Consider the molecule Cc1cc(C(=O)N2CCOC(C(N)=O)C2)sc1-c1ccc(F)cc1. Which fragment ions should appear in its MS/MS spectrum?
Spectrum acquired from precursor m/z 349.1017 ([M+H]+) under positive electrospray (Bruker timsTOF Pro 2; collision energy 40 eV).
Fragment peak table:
strong (>30%): 219.0284
medium (5-30%): 147.0611 221.0263
weak (<5%): 191.0325
